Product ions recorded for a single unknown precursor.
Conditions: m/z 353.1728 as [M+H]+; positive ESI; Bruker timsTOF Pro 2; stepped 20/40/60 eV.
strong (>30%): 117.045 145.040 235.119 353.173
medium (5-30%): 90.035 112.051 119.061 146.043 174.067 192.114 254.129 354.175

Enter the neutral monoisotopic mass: 352.1648
Which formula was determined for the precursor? C18H21N6O2+
Fragment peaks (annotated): 254.129 C15H16N3O+; 235.119 C11H15N4O2+; 145.040 C8H5N2O+; 119.061 C7H7N2+; 117.045 C7H5N2+
Propose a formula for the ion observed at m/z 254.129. C15H16N3O+
Going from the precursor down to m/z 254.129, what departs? C3H5N3O
Q: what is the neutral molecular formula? C18H20N6O2
Ring/double-bond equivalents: 12
Substructures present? amide; pyridine; pyrrolidine; imidazole
Give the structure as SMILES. Cn1c(C2C(C3CC3)CCN2C(=O)c2ncc3ccccn23)n[nH]c1=O
